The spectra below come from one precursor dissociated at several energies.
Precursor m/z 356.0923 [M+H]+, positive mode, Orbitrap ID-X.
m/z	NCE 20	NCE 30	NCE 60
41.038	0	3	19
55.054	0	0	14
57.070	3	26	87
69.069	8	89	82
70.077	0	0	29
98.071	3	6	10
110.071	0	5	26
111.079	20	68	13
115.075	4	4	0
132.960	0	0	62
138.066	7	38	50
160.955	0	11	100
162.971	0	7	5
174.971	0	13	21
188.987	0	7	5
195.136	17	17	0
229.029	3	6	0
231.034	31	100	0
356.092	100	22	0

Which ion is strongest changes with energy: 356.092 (C16H20Cl2N3O2+) at the low end, 160.955 (C6H3Cl2O+) at the high end.
What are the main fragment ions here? 231.034 C11H13Cl2O+; 195.136 C10H17N3O+; 174.971 C7H5Cl2O+; 160.955 C6H3Cl2O+; 138.066 C6H8N3O+; 132.960 C5H3Cl2+; 111.079 C5H9N3+; 110.071 C5H8N3+
What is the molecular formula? C16H19Cl2N3O2
Any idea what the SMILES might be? O(c1ccc(Cl)cc1Cl)C(C(=O)C(C)(C)C)n1nc(C)nc1C
